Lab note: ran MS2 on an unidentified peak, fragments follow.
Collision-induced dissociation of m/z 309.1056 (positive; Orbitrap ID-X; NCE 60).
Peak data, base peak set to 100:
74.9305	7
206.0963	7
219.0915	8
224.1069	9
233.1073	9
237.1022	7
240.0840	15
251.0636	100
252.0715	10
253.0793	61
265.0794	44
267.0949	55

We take [M+H]+, so the intact neutral weighs 309.1056 - 1.0073 = 308.0983 Da.
For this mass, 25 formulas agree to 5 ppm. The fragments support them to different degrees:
C18H16N2OS 0.0 ppm, 98%
C10H17F5N2OS +0.5 ppm, 95%
C8H14F2N8OS +1.3 ppm, 98%
C11H13FN8S +5.0 ppm, 93%
Coverage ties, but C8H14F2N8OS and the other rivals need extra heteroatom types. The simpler C18H16N2OS is right (0.0 ppm; RDBE 12).
Peak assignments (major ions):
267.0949 C16H15N2S+, loss of C2H2O
265.0794 C16H13N2S+, loss of C2H4O
253.0793 C15H13N2S+, loss of C3H4O
251.0636 C15H11N2S+, loss of C3H6O
240.0840 C15H14NS+, loss of C3H3NO
Compound: CC(=O)CSc1nc2c(c(-c3ccccc3)c1C#N)CCC2; Formula: C18H16N2OS
